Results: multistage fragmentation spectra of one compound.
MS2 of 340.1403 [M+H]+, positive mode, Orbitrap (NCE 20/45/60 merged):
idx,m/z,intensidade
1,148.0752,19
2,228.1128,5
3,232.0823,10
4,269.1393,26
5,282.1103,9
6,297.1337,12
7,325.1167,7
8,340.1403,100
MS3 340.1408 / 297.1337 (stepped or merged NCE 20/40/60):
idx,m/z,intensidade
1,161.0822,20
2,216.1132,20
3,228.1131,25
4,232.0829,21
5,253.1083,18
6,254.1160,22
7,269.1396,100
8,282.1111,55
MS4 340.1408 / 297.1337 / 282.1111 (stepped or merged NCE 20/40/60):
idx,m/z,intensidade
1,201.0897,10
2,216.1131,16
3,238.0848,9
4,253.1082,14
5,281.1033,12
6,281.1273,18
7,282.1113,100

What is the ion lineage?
C17H18N5O3+, minus CHNO gives C16H17N4O2+, minus CH3 gives C15H14N4O2+
{"formula": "C17H17N5O3", "smiles": "COc1cccc(-n2c(C)c(C)n3c4c(=O)[nH]c(=O)n(C)c4nc23)c1"}
